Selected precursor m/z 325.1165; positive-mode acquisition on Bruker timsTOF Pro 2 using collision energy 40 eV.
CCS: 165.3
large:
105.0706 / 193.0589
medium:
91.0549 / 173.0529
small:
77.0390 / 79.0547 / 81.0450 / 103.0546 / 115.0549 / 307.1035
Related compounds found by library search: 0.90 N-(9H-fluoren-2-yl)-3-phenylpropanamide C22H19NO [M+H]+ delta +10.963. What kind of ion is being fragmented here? [M+H]+. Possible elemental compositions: C16H15F3N2O2 (+2.0 ppm), C8H19F3N4O4S (+4.1 ppm), C16H18F2N2OS (-4.8 ppm), C15H21N2O2PS (+9.5 ppm); 63 CHNOPSFCl formulas within 10 ppm. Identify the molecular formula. C16H15F3N2O2. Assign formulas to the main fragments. 193.0589 C7H8F3N2O+, 103.0546 C8H7+, 79.0547 C6H7+. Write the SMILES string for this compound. O=C(CCc1ccccc1)Nc1cccn(CC(F)(F)F)c1=O. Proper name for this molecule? N-[2-oxo-1-(2,2,2-trifluoroethyl)-1,2-dihydropyridin-3-yl]-3-phenylpropanamide.
